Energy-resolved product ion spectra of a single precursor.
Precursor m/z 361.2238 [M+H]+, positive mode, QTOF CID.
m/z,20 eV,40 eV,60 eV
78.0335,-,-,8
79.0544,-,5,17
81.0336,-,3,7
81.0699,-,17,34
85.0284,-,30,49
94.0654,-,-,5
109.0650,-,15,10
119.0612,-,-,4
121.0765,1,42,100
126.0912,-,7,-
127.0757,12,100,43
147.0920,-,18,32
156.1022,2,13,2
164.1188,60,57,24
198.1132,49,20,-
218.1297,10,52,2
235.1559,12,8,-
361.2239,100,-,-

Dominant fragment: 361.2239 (C19H29N4O3+) at low energy, 121.0765 (C7H9N2+) at high energy.
fragments	235.1559 C12H19N4O+, 218.1297 C12H16N3O+, 198.1132 C10H16NO3+, 164.1188 C9H14N3+, 156.1022 C8H14NO2+, 147.0920 C9H11N2+, 127.0757 C7H11O2+, 121.0765 C7H9N2+
formula	C19H28N4O3
smiles	C(=O)(CCC1CCCO1)NCCC(=O)N1CCN(c2ccccn2)CC1
